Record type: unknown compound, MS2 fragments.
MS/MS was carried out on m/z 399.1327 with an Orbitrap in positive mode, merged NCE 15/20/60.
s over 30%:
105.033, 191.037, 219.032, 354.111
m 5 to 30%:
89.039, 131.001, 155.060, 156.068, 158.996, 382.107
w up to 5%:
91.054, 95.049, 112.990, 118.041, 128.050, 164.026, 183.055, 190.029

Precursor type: [M+H]+
What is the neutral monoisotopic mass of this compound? 398.1258
Neutral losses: CH3NO (formamide (or NH3 + CO)) to 354.111
Give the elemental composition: C19H19ClN6O2
Annotation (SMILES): Cn1ncc2c1CCN(C(=O)c1ccc(Cn3cc(Cl)cn3)cc1)C2C(N)=O
